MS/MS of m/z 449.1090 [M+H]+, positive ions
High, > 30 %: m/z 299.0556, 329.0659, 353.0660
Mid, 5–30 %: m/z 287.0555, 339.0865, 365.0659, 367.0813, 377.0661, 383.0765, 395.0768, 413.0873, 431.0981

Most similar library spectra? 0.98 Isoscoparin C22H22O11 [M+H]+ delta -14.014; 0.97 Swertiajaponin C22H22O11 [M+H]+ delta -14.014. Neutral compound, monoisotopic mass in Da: 448.1006. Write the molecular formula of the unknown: C21H20O11. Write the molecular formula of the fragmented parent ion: C21H21O11+. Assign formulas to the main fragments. 413.0873 C21H17O9+, 395.0768 C21H15O8+, 353.0660 C19H13O7+, 329.0659 C17H13O7+, 299.0556 C16H11O6+. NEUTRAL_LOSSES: H4O2 (two waters) to 413.0873. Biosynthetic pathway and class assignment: Shikimates and Phenylpropanoids / Flavonoids / Flavones. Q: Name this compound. Orientin. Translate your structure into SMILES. O=c1cc(-c2ccc(O)c(O)c2)oc2c(C3OC(CO)C(O)C(O)C3O)c(O)cc(O)c12. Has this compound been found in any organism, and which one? Passiflora incarnata, Vitex polygama and others. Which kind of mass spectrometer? Orbitrap ID-X. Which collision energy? NCE 30%.
